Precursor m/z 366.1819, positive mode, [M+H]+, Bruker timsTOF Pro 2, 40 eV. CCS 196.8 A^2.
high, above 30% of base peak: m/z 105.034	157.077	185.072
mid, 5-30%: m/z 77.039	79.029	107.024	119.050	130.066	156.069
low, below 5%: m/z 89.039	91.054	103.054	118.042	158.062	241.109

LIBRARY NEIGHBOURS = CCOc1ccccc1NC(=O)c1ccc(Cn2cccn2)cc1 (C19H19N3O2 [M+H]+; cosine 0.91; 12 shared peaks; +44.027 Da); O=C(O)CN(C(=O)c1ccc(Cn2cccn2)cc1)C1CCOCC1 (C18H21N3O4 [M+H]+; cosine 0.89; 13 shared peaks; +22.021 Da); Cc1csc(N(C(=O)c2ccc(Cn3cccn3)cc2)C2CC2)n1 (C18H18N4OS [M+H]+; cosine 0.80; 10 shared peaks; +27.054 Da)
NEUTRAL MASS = 365.1739
CANDIDATE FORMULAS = C21H23N3O3 (+1.9 ppm), C13H24F5N3O3 (+2.3 ppm), C15H25F2N3O5 (-4.4 ppm), C18H27N3O3S (-7.4 ppm); 56 CHNOPSFCl formulas within 10 ppm
FORMULA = C21H23N3O3
FRAGMENTS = 185.072 C11H9N2O+; 157.077 C10H9N2+; 119.050 C8H7O+; 105.034 C7H5O+; 79.029 C4H3N2+
GROUPS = amide; benzene ring; pyrazole
SMILES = CCOc1ccc(OCC)c(NC(=O)c2ccc(Cn3cccn3)cc2)c1
